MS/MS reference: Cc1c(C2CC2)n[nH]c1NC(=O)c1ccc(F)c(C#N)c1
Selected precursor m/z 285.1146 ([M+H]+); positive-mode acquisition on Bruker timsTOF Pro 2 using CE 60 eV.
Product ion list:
77.0386|64 92.0494|56 93.0138|59 99.0103|76 100.0184|623 119.0605|64 120.0249|1000
Ion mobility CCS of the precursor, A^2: 171.7
